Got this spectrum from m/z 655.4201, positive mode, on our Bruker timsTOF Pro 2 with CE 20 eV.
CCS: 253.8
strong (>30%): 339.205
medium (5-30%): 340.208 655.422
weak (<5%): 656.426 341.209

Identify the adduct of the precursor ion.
[2M+Na]+
Neutral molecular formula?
C19H28N2O2
Main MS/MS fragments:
339.205 C19H28N2NaO2+
